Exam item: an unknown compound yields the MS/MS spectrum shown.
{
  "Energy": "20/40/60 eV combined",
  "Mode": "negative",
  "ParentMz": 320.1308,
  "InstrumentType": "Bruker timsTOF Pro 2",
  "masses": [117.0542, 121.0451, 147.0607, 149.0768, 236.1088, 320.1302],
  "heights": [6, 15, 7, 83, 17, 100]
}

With [M-H]- as the ion type, we get M = 320.1308 + 1.0073 = 321.1381.
Of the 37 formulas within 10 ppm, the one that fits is C17H20FNO4 (+1.4 ppm, RDBE 8).
Observed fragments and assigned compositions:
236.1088 C13H15FNO2-, loss of C4H4O2
149.0768 C10H10F-, loss of C7H9NO4
147.0607 C10H8F-, loss of C7H11NO4
121.0451 C8H6F-, loss of C9H13NO4
117.0542 C5H9O3-, loss of C12H10FNO
Best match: 2-{4-[1-(3-fluorophenyl)cyclobutanecarbonyl]morpholin-2-yl}acetic acid (C17H20FNO4), SMILES O=C(O)CC1CN(C(=O)C2(c3cccc(F)c3)CCC2)CCO1
